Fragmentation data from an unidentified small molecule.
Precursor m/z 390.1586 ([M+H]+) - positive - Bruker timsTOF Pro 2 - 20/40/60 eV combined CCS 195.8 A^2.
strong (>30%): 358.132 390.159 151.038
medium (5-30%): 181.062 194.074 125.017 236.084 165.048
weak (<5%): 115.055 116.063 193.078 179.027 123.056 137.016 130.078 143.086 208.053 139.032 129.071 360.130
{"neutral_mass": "389.1506", "neutral_losses": "CH4O (methanol) to 358.132", "formula": "C20H24ClN3O3", "groups": "amide, methoxy, benzene ring, piperidine, aryl chloride", "smiles": "O=c1ccc(C(=O)N2CCC(C)(c3ccc(Cl)cc3)CC2)nn1CCOC", "name": "6-[4-(4-chlorophenyl)-4-methylpiperidine-1-carbonyl]-2-(2-methoxyethyl)-2,3-dihydropyridazin-3-one"}
